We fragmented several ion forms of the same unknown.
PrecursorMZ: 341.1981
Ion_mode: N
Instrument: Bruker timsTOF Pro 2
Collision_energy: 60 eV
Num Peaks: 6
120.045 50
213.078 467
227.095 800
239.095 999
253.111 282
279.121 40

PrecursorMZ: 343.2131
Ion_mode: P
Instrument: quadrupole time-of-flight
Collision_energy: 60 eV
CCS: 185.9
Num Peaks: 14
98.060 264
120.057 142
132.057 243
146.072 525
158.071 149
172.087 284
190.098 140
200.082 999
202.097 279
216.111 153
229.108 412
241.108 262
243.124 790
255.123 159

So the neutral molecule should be 342.2054 from 341.1981 as [M-H]-, 342.2058 from 343.2131 as [M+H]+.
{"formula": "C19H26N4O2", "fragments": "from the [M+H]+ precursor, 243.124 C13H15N4O+; 229.108 C12H13N4O+; 202.097 C11H12N3O+; 200.082 C11H10N3O+; 172.087 C10H10N3+", "smiles": "N1(c2ccc(-c3nc(C)c(C)c(=O)[nH]3)cn2)CCCC(COCC)C1"}
